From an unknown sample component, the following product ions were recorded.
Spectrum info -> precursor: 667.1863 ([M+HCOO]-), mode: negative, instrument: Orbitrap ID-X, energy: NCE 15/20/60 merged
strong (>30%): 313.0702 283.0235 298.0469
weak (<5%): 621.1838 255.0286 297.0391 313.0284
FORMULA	C29H34O15
SMILES	COc1ccc(-c2cc(=O)c3c(O)c(OC)c(OC4OC(COC5OC(C)C(O)C(O)C5O)C(O)C(O)C4O)cc3o2)cc1
NAME	Pectolinarin
